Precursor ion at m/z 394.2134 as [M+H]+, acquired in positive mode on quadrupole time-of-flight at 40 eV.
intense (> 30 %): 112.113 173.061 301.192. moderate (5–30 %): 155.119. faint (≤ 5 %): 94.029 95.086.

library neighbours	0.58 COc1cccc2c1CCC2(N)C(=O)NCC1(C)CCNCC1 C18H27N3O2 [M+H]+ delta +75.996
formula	C23H27N3O3
rdbe	12
smiles	Cc1c(C(=O)NCCC2CCCN(C(=O)c3ccc[nH]3)C2)oc2c(C)cccc12
